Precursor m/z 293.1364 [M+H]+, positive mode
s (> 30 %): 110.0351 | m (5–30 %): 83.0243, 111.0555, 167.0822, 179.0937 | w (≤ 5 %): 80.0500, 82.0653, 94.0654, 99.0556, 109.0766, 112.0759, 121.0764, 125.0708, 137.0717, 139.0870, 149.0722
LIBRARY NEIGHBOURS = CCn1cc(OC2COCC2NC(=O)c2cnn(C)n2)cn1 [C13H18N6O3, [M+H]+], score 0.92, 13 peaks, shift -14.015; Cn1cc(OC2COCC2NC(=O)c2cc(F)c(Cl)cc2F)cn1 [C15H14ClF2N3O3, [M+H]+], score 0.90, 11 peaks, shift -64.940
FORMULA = C12H16N6O3
PRECURSOR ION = C12H17N6O3+
FRAGMENTS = 179.0937 C8H11N4O+, 111.0555 C5H7N2O+, 110.0351 C4H4N3O+
SMILES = Cn1cc(OC2COCC2NC(=O)c2cnn(C)n2)cn1
NAME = 2-methyl-N-[(3S,4S)-4-[(1-methyl-1H-pyrazol-4-yl)oxy]oxolan-3-yl]-2H-1,2,3-triazole-4-carboxamide
INSTRUMENT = Bruker timsTOF Pro 2
COLLISION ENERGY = 40 eV
CCS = 168.4
